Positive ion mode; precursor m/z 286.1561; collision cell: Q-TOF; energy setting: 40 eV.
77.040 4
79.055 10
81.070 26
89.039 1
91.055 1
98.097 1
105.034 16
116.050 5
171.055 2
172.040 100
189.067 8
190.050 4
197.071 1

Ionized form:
[M+H]+
Give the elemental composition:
C16H19N3O2
Which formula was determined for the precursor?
C16H20N3O2+
Assigned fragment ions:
189.067 C10H9N2O2+, 172.040 C10H6NO2+, 105.034 C7H5O+, 81.070 C6H9+, 79.055 C6H7+
Top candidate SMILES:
c1c(C(=O)NC2CCC(N)CC2)noc1-c1ccccc1
